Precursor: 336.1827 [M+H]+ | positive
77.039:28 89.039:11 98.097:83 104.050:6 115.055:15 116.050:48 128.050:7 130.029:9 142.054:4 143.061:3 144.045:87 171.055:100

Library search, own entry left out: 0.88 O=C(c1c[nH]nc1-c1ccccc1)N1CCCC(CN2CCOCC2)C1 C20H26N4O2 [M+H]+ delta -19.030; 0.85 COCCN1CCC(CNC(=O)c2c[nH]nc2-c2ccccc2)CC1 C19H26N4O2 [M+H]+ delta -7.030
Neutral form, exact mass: 335.1746
Suggest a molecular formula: C19H21N5O
Assign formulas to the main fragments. 171.055 C10H7N2O+, 128.050 C9H6N+, 116.050 C8H6N+, 98.097 C6H12N+, 77.039 C6H5+
Annotated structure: O=C(c1c[nH]nc1-c1ccccc1)N1CCC(Cn2cccn2)CC1
Instrument: Bruker timsTOF Pro 2
Collision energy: 60 eV
